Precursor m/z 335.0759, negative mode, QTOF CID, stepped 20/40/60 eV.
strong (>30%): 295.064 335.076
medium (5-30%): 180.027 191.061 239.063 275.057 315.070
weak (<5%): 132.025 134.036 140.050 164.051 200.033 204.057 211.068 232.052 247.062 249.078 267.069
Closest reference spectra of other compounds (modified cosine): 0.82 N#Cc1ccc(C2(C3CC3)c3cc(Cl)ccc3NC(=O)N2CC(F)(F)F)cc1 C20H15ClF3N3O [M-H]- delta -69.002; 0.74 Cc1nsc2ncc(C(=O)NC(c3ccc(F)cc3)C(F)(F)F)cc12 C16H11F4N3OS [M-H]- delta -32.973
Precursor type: [M-H]-
Formula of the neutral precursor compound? C15H11F3N4O2
Parent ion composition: C15H10F3N4O2-
Which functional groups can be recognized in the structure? amide, benzene ring, pyridine, trifluoromethyl
Tentative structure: O=C(NC(c1ccccc1)C(F)(F)F)c1ccc2n[nH]c(=O)n2c1
